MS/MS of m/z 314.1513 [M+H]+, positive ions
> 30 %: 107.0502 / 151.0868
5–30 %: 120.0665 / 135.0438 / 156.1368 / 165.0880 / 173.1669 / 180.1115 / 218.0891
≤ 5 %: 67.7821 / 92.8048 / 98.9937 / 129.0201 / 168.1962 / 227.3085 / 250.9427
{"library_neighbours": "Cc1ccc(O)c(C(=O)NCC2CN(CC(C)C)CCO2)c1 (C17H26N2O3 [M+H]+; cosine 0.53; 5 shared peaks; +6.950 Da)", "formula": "C17H19N3O3", "fragments": "180.1115 C9H14N3O+, 151.0868 C8H11N2O+, 107.0502 C7H7O+", "rdbe": "10", "smiles": "COCc1ncc2c(n1)CCN(Cc1ccc(C(=O)O)cc1)C2", "instrument": "Bruker timsTOF Pro 2", "collision_energy": "stepped 20/40/60 eV", "ccs": "144.9"}
